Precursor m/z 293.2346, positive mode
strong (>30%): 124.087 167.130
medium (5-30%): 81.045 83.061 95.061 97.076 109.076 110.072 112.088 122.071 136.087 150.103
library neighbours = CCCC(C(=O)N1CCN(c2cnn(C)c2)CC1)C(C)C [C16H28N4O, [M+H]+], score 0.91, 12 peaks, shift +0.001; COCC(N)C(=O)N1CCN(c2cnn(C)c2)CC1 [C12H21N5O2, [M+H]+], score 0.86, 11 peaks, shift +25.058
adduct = [M+H]+
formula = C16H28N4O
fragments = 167.130 C8H15N4+, 150.103 C8H12N3+, 124.087 C6H10N3+
name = 1-[4-(1-methyl-1H-pyrazol-4-yl)piperazin-1-yl]-2-propylpentan-1-one
smiles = CCCC(CCC)C(=O)N1CCN(c2cnn(C)c2)CC1
instrument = Bruker timsTOF Pro 2
collision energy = 40 eV
ccs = 178.3
